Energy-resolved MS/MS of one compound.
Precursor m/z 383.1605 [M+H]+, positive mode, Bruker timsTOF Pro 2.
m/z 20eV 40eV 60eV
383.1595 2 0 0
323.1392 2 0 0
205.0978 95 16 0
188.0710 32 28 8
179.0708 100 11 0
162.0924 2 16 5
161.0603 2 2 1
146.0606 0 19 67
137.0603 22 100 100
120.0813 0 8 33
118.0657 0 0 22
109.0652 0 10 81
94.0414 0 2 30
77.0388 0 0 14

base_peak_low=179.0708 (C10H11O3+); base_peak_high=137.0603 (C8H9O2+)
Fragments	205.0978 C11H13N2O2+; 188.0710 C11H10NO2+; 179.0708 C10H11O3+; 162.0924 C10H12NO+; 146.0606 C9H8NO+; 137.0603 C8H9O2+; 120.0813 C8H10N+; 118.0657 C8H8N+
Formula	C21H22N2O5
Smiles	COc1ccc(C(CC(=O)O)NC(=O)c2ccc3c(c2)CCN3C(C)=O)cc1
